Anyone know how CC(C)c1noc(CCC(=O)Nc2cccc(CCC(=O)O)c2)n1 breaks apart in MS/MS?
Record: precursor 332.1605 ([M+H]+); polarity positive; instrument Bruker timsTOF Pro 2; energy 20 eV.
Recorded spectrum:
# Ion m/z	norm. int.
125.0351	999
167.0785	680
272.1021	115
314.1555	186
332.1612	959
CCS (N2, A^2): 177.2
